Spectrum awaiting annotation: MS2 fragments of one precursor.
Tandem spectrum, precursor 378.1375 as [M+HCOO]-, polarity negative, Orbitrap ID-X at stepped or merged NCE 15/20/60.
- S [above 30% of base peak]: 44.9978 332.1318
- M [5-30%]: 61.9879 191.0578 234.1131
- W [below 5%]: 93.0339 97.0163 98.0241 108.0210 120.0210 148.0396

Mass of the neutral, [M+HCOO]- basis: 378.1375 - 44.9982 = 333.1393 Da
formula_candidates=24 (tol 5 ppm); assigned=C18H23NO3S; error=-1.7 ppm; rdbe=8
Taking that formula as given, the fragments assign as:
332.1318 C18H22NO3S-, loss of formic acid from the adduct (CH2O2)
234.1131 C13H16NO3-, loss of C6H8O2S
191.0578 C10H9NO3-, loss of C9H15O2S
120.0210 C7H4O2-, loss of C12H20NO3S
Putative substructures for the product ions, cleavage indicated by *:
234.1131 *C(C)(O)CNC(=O)c1ccc(OC(C)C)cc1
191.0578 *Oc1ccc(C(=O)NCC(*)(C)O)cc1
120.0210 *Oc1ccc(C(*)=O)cc1
It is N-{2-hydroxy-2-[(thiophen-3-yl)methyl]propyl}-4-(propan-2-yloxy)benzamide, C18H23NO3S; SMILES string CC(C)Oc1ccc(C(=O)NCC(C)(O)Cc2ccsc2)cc1.
